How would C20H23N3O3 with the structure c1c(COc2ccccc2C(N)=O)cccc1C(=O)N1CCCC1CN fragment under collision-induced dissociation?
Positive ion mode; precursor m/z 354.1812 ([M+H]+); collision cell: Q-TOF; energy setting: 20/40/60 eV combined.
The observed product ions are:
<peaks>
  <peak mz="70.0661" rel="0.05"/>
  <peak mz="82.0657" rel="0.06"/>
  <peak mz="91.0548" rel="0.23"/>
  <peak mz="119.0500" rel="0.47"/>
  <peak mz="134.0608" rel="0.05"/>
  <peak mz="199.1238" rel="0.15"/>
  <peak mz="200.1185" rel="0.05"/>
  <peak mz="211.0760" rel="0.05"/>
  <peak mz="217.1345" rel="0.27"/>
  <peak mz="311.1756" rel="0.02"/>
  <peak mz="337.1560" rel="0.09"/>
  <peak mz="354.1814" rel="1.00"/>
</peaks>
